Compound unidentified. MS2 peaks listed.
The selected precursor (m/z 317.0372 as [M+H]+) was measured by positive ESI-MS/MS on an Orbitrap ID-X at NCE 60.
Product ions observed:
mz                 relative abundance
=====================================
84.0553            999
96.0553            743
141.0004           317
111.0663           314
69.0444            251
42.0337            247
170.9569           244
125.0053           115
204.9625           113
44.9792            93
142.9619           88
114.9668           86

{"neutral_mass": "316.0300", "precursor_ion": "C10H13N4O4S2+", "fragments": "204.9625 C6H5O4S2+, 170.9569 C6H3O2S2+, 142.9619 C5H3OS2+, 141.0004 C6H5O2S+, 125.0053 C6H5OS+, 111.0663 C4H7N4+, 96.0553 C4H6N3+, 84.0553 C3H6N3+", "formula": "C10H12N4O4S2", "rdbe": "7", "groups": "carboxylic acid; sulfonamide; thiophene", "smiles": "O=C(O)c1scc(C)c1S(=O)(=O)NCc1nncn1C"}
